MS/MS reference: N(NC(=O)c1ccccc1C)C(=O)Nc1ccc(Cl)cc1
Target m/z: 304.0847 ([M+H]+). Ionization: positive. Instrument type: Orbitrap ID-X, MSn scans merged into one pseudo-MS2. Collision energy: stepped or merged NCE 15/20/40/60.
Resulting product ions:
above 30% of base peak	91.0540 [C7H7+] 119.0489 [C8H7O+] 65.0384 151.0864 [C8H11N2O+]
5-30%	93.0697 [C7H9+] 59.0239 [CH3N2O+] 109.0645 177.0658 [C9H9N2O2+]
below 5%	128.0259 [C6H7ClN+] 93.0571 [C6H7N+] 63.0228 51.0229 41.0386 77.0384 [C6H5+] 107.0489 [C7H7O+]
